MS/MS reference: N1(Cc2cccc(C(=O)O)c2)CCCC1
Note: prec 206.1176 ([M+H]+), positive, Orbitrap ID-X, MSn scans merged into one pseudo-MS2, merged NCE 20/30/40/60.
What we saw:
- DOMINANT, >30%: 135.044; 206.118; 95.049
- INTERMEDIATE, 5-30%: 107.049; 79.054; 77.038; 51.023; 65.038; 70.065; 89.038; 91.054; 160.087
